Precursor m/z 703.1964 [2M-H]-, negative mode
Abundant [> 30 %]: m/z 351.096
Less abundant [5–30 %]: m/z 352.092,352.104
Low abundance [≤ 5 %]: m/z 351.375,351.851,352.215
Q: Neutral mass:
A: 352.1035
Q: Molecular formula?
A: C17H15F3N2O3
Q: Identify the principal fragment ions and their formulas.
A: 351.096 C17H14F3N2O3-
Q: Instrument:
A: Bruker timsTOF Pro 2
Q: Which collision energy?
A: 40 eV
Q: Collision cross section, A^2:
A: 257.3
